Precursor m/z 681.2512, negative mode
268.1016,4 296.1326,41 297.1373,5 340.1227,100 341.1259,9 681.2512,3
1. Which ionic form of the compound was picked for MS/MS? [2M-H]-
2. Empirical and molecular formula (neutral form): C16H23NO5S
3. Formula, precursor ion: C32H45N2O10S2-
4. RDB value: 6
5. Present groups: carboxylic acid; alcohol; sulfonamide; benzene ring; pyrrolidine
6. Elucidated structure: Cc1cc(C)c(S(=O)(=O)N2CCC(O)C2C)c(C)c1CC(=O)O
7. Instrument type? Bruker timsTOF Pro 2
8. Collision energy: 20 eV
9. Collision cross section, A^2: 244.8
